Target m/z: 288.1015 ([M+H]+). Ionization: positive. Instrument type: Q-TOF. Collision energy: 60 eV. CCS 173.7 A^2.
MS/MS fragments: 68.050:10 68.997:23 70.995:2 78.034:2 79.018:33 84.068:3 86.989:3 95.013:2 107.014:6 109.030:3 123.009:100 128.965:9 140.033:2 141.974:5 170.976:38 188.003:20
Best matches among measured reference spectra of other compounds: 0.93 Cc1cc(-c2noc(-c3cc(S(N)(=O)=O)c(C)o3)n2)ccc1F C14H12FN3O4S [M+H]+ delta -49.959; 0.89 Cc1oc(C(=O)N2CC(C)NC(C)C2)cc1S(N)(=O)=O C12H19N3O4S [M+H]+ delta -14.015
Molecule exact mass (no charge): 287.0940
Suggest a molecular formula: C11H17N3O4S
Fragment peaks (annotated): 188.003 C6H6NO4S+; 170.976 C6H3O4S+; 141.974 C5H2O3S+; 128.965 C4HO3S+; 107.014 C6H3O2+; 84.068 C4H8N2+; 79.018 C5H3O+; 68.050 C4H6N+
Report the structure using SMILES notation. Cc1oc(C(=O)N2CCNC(C)C2)cc1S(N)(=O)=O
